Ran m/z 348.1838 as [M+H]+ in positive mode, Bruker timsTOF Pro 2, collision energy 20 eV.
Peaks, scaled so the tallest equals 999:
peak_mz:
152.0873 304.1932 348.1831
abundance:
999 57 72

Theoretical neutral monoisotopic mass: 347.1758
Which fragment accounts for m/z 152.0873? C9H11FN+
Based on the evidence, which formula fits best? C17H22FN5O2
Number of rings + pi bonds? 9
Predicted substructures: carboxylic acid; tertiary amine; aniline nitrogen; benzene ring; piperidine; aryl fluoride
What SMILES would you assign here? CN(C)c1ccc(F)cc1CN1CCCC(n2cc(C(=O)O)nn2)C1
